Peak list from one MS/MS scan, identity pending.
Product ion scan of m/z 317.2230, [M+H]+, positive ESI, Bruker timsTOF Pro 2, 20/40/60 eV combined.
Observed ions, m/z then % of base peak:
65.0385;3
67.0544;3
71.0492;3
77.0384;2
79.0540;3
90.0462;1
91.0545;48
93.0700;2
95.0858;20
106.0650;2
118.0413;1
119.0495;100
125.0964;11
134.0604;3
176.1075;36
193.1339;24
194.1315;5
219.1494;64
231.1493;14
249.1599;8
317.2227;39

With [M+H]+ as the ion type, we get M = 317.2230 - 1.0073 = 316.2157.
Got 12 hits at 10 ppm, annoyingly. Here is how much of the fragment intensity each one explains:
C12H28N8S -0.1 ppm, 25%
C19H28N2O2 +2.0 ppm, 98%
C14H29ClN6 +4.7 ppm, 57%
C12H25FN8O +6.9 ppm, 57%
C14H26F2N6 -9.4 ppm, 24%
Fragment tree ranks C19H28N2O2 first (+2.0 ppm, RDBE 7).
Can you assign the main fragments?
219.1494 C13H19N2O+, loss of C6H10O
193.1339 C11H17N2O+, loss of C8H12O
176.1075 C11H14NO+, loss of C8H15NO
119.0495 C8H7O+, loss of C11H22N2O
91.0545 C7H7+, loss of C12H22N2O2; benzyl/tropylium
Matched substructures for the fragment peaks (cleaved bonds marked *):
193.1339 *NCc1cccc(C(=O)NCCC)c1
176.1075 *Cc1cccc(C(=O)NCCC)c1
119.0495 *Cc1cccc(C(*)=O)c1
91.0545 *Cc1cccc(*)c1
Identity: 3-[({5-oxaspiro[3.5]nonan-8-yl}amino)methyl]-N-propylbenzamide, C19H28N2O2, structure CCCNC(=O)c1cccc(CNC2CCOC3(CCC3)C2)c1.
